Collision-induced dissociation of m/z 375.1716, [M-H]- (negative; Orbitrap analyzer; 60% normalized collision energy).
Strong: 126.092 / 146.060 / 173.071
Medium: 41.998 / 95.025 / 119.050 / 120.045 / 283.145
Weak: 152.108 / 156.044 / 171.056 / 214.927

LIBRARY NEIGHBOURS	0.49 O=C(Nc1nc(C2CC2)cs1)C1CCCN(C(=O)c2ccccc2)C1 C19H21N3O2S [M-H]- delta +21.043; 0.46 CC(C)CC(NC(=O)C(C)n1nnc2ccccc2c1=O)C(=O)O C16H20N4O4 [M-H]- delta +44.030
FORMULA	C20H25FN2O4
SMILES	O=C(O)c1ccc(C(=O)N2CCC(NC(=O)C3CCCCC3)CC2)c(F)c1
